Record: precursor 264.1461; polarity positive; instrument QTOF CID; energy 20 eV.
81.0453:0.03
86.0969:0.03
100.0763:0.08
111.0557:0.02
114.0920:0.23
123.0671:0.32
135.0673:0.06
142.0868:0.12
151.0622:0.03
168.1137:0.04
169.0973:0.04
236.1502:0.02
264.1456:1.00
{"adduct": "[M+H]+", "neutral_mass": "263.1382", "formula": "C12H17N5O2", "fragments": "169.0973 C8H13N2O2+, 168.1137 C8H14N3O+, 135.0673 C6H7N4+, 123.0671 C5H7N4+, 114.0920 C6H12NO+, 100.0763 C5H10NO+, 86.0969 C5H12N+, 81.0453 C4H5N2+", "smiles": "CC1CN(C)CC(c2nc(Cn3cccn3)no2)O1"}
